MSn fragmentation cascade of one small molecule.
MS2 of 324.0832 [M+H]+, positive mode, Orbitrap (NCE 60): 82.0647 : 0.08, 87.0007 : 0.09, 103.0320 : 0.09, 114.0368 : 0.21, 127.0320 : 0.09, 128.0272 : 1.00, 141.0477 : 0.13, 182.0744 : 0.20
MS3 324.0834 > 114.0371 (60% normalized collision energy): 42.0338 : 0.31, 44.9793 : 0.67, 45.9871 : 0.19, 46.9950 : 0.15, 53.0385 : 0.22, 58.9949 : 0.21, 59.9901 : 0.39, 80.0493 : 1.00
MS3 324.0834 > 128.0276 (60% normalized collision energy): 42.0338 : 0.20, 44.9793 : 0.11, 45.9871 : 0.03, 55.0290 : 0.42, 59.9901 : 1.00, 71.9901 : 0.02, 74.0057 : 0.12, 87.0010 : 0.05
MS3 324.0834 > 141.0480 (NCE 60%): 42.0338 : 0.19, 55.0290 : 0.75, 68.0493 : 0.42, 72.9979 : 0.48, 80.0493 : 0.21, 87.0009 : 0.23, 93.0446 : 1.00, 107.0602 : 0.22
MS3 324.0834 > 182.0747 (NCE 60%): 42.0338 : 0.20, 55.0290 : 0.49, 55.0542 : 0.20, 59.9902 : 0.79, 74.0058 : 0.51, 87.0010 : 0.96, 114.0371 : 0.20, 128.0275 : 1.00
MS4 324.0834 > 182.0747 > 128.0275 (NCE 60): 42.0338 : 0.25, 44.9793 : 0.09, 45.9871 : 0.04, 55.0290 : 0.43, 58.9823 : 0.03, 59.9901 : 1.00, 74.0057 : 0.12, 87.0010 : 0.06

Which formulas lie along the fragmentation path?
C14H18N3O2S2+ -(C9H10N2O2S)-> C5H8NS+
C14H18N3O2S2+ -(C10H12O2S)-> C4H6N3S+
C14H18N3O2S2+ -(C8H9NO2S)-> C6H9N2S+
C14H18N3O2S2+ -(C6H6O2S)-> C8H12N3S+ -(C4H6)-> C4H6N3S+
- Anyone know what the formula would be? C14H17N3O2S2
- Top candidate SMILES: Cc1nsc(N2CCC(S(=O)(=O)c3ccccc3)CC2)n1
